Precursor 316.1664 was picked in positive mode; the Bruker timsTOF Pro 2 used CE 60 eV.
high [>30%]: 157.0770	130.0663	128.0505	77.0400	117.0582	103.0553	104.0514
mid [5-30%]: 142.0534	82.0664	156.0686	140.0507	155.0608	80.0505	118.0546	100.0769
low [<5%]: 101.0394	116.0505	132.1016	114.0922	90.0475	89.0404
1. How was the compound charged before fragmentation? [M+H]+
2. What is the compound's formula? C17H21N3O3
3. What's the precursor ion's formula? C17H22N3O3+
4. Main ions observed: 157.0770 C10H9N2+; 156.0686 C10H8N2+; 155.0608 C10H7N2+; 142.0534 C9H6N2+; 140.0507 C10H6N+; 128.0505 C9H6N+; 82.0664 C5H8N+; 77.0400 C6H5+
5. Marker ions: 77.0400 = phenyl
6. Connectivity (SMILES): COC1CC(CO)N(C(=O)Cc2cnn(-c3ccccc3)c2)C1
